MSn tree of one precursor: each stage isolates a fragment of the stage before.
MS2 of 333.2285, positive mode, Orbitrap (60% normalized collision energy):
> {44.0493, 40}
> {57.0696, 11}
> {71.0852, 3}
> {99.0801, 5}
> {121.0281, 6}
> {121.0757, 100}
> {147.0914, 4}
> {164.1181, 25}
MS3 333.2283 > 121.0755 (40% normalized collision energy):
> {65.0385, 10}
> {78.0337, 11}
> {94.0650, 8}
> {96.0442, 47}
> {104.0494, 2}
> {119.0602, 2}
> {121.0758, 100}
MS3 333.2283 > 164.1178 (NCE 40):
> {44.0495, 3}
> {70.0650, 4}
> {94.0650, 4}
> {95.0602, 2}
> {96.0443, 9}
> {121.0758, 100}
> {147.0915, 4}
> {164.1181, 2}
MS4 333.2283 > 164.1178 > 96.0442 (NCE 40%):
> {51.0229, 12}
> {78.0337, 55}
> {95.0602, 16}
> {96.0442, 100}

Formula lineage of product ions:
C18H29N4O2+ -(C11H20N2O2)-> C7H9N2+
C18H29N4O2+ -(C9H15NO2)-> C9H14N3+
Adduct: [M+H]+
Formula: C18H28N4O2
Smiles: CC(NC(=O)CC(C)(C)C)C(=O)N1CCN(c2ccccn2)CC1
Name: 3,3-DIMETHYL-N-{1-OXO-1-[4-(PYRIDIN-2-YL)PIPERAZIN-1-YL]PROPAN-2-YL}BUTANAMIDE
